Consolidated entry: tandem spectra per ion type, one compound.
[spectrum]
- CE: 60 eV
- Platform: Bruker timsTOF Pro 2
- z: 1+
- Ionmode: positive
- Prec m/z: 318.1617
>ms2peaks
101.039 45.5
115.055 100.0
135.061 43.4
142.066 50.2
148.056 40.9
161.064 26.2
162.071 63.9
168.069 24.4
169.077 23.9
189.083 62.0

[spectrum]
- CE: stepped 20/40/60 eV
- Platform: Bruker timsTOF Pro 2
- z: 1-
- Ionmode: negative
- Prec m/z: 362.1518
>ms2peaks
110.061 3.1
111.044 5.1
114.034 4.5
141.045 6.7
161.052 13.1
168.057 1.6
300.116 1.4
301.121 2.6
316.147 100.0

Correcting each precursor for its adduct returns 317.1544 from 318.1617 as [M+H]+; 317.1536 from 362.1518 as [M+HCOO]-.
{"formula": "C17H20FN3O2", "fragments": "from the [M+H]+ precursor, 189.083 C11H10FN2+; 162.071 C10H9FN+; 161.064 C10H8FN+; 148.056 C9H7FN+; 101.039 C8H5+", "name": "N-[(1R)-1-[3-fluoro-4-(1H-pyrazol-1-yl)phenyl]ethyl]-3-hydroxy-3-methylcyclobutane-1-carboxamide", "smiles": "CC(NC(=O)C1CC(C)(O)C1)c1ccc(-n2cccn2)c(F)c1"}
